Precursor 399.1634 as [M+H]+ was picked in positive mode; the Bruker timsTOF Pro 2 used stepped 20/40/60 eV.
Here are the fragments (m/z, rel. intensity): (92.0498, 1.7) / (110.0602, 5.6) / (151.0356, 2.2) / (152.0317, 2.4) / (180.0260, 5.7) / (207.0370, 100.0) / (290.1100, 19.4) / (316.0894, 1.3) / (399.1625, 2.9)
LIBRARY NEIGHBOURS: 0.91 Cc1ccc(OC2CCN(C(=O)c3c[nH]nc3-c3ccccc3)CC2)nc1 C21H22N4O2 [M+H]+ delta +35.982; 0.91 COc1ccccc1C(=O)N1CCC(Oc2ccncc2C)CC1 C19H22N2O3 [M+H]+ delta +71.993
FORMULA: C21H20F2N4O2
SMILES: Cc1ccc(OC2CCN(C(=O)c3c[nH]nc3-c3c(F)cccc3F)CC2)nc1
